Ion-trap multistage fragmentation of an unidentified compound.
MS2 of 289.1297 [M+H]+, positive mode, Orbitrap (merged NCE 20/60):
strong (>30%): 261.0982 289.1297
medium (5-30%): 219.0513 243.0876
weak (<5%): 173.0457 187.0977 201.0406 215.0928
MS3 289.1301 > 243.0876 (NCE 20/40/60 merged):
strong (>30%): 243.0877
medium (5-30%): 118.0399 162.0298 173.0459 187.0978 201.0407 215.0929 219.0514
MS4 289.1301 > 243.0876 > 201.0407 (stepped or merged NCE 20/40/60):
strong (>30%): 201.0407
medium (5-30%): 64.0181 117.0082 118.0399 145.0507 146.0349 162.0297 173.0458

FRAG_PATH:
C14H17N4O3+ -(C2H6O)-> C12H11N4O2+ -(C3H6)-> C9H5N4O2+
Formula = C14H16N4O3
Class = Organoheterocyclic compounds > Pyridopyrimidines
Name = piromidic acid
Smiles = CCn1cc(C(=O)O)c(=O)c2cnc(N3CCCC3)nc21
